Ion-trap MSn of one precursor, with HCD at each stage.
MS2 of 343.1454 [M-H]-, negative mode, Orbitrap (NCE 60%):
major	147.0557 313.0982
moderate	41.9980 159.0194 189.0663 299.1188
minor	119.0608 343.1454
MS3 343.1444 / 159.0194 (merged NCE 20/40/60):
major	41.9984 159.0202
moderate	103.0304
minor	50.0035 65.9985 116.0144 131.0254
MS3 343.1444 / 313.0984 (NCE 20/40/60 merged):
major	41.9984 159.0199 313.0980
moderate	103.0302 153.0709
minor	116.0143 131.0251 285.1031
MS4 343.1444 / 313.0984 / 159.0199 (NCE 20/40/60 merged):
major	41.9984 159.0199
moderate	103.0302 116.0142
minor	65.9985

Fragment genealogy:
C22H19N2O2-, minus C2H6 gives C20H13N2O2-
1. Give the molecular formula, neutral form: C22H20N2O2
2. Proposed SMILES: C(C)(=O)N(C)c1ccc(NC(=O)c2ccc(-c3ccccc3)cc2)cc1
